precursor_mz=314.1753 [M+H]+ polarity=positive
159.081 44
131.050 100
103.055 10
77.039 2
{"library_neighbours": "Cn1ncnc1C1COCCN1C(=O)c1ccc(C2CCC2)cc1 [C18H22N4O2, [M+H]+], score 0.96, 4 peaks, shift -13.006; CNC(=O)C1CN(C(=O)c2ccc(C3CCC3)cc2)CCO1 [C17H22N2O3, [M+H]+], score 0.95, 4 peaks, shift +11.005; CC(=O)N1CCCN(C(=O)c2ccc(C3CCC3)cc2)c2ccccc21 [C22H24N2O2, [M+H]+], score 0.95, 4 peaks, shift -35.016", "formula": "C19H23NO3", "fragments": "159.081 C11H11O+; 131.050 C9H7O+; 103.055 C8H7+", "smiles": "O=C(O)C1CN(C(=O)c2ccc(C3CCC3)cc2)CC1C1CC1", "instrument": "Bruker timsTOF Pro 2", "collision_energy": "40 eV", "ccs": "180.9"}
